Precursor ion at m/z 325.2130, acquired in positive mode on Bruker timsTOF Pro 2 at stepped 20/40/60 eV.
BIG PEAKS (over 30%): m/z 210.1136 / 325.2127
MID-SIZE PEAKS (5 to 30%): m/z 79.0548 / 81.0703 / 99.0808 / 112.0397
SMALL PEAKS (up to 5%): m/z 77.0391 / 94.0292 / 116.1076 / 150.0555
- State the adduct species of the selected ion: [M+H]+
- Best-fit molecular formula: C17H28N2O4
- Label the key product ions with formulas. 210.1136 C11H16NO3+, 112.0397 C5H6NO2+, 99.0808 C6H11O+, 81.0703 C6H9+, 79.0548 C6H7+
- Propose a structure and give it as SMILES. O=C(NC1CCCOCC1)C1CC1C(=O)NC1CCCOCC1
